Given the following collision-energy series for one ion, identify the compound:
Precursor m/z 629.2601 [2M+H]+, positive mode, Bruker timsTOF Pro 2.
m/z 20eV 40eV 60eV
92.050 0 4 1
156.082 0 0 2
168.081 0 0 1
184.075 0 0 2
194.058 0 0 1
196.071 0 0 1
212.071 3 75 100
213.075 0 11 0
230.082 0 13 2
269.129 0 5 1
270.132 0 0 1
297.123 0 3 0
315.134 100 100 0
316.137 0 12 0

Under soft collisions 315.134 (C17H19N2O4+) leads; under hard collisions 212.071 (C13H10NO2+) leads.
fragments	315.134 C17H19N2O4+, 212.071 C13H10NO2+
formula	C17H18N2O4
smiles	CCC(NC(=O)c1cccc(OCc2cccnc2)c1)C(=O)O
